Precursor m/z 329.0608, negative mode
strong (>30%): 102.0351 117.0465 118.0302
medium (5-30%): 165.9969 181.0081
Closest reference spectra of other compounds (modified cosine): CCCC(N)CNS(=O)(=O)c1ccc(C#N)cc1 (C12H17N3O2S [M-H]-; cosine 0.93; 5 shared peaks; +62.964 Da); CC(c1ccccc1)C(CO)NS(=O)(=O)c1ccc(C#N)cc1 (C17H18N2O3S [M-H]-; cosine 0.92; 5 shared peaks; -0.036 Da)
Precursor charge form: [M-H]-
Formula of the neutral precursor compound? C16H14N2O4S
Formula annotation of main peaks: 181.0081 C7H5N2O2S-; 165.9969 C7H4NO2S-; 102.0351 C7H4N-
Proposed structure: N#Cc1ccc(S(=O)(=O)NC(Cc2ccccc2)C(=O)O)cc1
MS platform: Bruker timsTOF Pro 2
Collision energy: 40 eV
Collision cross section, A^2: 171.1
